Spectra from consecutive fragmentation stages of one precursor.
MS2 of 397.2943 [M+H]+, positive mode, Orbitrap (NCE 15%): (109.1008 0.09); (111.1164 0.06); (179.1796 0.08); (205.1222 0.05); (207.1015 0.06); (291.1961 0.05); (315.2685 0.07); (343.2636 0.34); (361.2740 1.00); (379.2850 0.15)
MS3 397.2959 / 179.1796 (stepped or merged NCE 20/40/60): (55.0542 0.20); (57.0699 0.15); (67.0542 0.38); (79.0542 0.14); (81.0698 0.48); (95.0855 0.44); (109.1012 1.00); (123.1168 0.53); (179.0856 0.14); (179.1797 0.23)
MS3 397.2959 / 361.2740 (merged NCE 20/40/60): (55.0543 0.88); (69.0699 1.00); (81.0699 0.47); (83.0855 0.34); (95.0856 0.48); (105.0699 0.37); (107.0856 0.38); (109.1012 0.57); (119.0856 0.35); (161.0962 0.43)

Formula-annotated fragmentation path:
C23H41O5+, minus C10H18O5 gives C13H23+
C23H41O5+, minus H4O2 gives C23H37O3+
- Neutral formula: C23H40O5
- Suggested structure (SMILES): CCC(C)CC(C)CC(CO)CC(C)C=C(C)C=C(CC(C)C(=O)O)C(=O)O
- What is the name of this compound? Radiclonic acid
